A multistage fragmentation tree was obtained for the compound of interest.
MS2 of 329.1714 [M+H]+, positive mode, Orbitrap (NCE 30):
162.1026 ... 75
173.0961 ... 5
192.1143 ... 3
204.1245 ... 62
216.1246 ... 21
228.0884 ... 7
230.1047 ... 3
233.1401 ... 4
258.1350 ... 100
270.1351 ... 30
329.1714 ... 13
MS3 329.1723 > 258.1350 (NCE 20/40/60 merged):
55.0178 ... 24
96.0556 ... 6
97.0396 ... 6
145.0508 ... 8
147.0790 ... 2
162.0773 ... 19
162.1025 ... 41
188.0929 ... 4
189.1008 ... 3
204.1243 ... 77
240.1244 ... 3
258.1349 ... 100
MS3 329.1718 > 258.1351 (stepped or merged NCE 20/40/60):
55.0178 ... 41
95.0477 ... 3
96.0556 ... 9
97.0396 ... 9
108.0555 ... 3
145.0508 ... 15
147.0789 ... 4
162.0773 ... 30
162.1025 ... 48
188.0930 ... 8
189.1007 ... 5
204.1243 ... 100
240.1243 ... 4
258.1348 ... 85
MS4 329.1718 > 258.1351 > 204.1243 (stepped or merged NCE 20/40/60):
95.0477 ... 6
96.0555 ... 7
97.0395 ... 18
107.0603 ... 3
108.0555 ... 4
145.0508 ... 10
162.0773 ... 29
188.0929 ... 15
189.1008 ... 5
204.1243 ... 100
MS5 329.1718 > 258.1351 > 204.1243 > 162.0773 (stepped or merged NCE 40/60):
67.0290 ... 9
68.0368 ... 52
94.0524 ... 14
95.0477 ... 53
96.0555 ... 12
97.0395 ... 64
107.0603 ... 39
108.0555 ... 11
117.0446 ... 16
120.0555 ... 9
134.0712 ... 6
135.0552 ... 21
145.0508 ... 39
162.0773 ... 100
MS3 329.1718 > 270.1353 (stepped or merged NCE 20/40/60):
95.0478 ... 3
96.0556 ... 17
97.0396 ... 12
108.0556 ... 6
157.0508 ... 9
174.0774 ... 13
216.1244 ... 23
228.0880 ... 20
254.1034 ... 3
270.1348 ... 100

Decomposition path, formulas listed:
C16H21N6O2+ -(C3H5NO)-> C13H16N5O+ -(C3H2O)-> C10H14N5+ -(C3H6)-> C7H8N5+
C16H21N6O2+ -(C2H5NO)-> C14H16N5O+
1. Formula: C16H20N6O2
2. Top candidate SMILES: CC(=O)N1CC(C(=O)Nc2cc(C(C)C)nn2-c2ncccn2)C1
